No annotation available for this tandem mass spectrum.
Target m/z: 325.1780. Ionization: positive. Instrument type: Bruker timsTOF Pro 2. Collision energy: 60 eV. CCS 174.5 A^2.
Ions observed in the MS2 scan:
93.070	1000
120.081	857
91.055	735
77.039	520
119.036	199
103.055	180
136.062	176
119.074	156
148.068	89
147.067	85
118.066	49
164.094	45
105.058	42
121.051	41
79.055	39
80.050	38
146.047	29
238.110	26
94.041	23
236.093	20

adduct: [M+H]+
precursor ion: C17H21N6O+
formula: C17H20N6O
rdbe: 11
smiles: CCn1cnc2c(NCc3ccc(CNC(C)=O)cc3)ncnc21
